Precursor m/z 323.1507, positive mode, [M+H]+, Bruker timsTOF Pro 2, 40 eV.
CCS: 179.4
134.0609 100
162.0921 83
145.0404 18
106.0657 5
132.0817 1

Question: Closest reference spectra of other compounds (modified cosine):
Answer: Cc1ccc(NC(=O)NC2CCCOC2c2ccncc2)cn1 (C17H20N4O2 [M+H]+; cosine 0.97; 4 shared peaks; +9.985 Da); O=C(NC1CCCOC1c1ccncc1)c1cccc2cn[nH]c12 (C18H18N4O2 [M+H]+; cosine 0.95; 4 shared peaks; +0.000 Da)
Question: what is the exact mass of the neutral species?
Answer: 322.1430
Question: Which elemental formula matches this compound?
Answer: C18H18N4O2
Question: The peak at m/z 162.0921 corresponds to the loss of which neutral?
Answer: C8H7N3O
Question: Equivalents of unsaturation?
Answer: 12
Question: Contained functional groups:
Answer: amide, pyridine, imidazole
Question: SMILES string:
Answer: O=C(NC1CCCOC1c1ccncc1)c1cn2ccccc2n1
